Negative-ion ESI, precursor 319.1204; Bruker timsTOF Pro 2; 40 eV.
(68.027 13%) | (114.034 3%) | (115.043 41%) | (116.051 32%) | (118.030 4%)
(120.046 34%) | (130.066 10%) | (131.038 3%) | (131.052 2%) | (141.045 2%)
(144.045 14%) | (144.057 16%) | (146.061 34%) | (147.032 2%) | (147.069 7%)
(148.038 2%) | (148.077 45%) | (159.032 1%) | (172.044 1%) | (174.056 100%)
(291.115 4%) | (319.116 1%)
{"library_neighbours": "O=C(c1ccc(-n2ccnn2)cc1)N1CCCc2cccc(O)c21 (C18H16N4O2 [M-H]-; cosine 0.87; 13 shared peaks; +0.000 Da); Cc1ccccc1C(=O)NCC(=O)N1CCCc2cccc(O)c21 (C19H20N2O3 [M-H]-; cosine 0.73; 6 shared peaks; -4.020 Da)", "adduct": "[M-H]-", "neutral_mass": "320.1273", "candidate_formulas": "C18H16N4O2 (+1.1 ppm), C10H17F5N4O2 (+1.6 ppm), C12H24ClF3N2S (-7.5 ppm), C9H23F2N4O2PS (+9.2 ppm), C14H12N10 (+9.5 ppm); 51 CHNOPSFCl formulas within 10 ppm", "formula": "C18H16N4O2", "fragments": "174.056 C10H8NO2-; 148.077 C9H10NO-; 115.043 C8H5N-", "groups": "amide; phenol; benzene ring", "smiles": "O=C(c1cccc(-n2ccnn2)c1)N1CCCc2cccc(O)c21", "name": "1-[3-(1H-1,2,3-triazol-1-yl)benzoyl]-1,2,3,4-tetrahydroquinolin-8-ol"}
